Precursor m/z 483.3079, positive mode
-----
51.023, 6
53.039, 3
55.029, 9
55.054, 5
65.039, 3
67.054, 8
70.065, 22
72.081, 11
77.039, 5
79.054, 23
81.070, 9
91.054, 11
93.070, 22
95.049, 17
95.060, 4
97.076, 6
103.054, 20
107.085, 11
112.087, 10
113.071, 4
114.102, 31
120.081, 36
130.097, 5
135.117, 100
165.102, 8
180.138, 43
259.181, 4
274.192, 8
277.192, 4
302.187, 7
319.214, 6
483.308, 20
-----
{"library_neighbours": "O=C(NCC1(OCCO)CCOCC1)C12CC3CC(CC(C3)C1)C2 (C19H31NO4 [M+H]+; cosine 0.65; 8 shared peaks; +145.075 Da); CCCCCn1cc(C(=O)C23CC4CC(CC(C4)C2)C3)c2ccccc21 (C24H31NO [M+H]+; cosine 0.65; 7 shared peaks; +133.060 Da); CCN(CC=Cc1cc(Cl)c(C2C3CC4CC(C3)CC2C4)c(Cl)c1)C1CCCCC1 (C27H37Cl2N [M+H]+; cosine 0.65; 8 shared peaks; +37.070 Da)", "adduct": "[M+H]+", "formula": "C26H38N6O3", "fragments": "180.138 C11H18NO+; 135.117 C10H15+; 120.081 C8H10N+; 114.102 C5H12N3+; 79.054 C6H7+", "diagnostic_ions": "120.081 = phenylalanine immonium, 91.054 = benzyl/tropylium", "class": "Amino acids, peptides, and analogues", "smiles": "NC(=O)C(Cc1ccccc1)NC(=O)C(CCCN=C(N)N)NC(=O)C12CC3CC(CC(C3)C1)C2", "instrument": "Orbitrap ID-X, MSn scans merged into one pseudo-MS2", "collision_energy": "NCE 20/40/45/60 merged"}
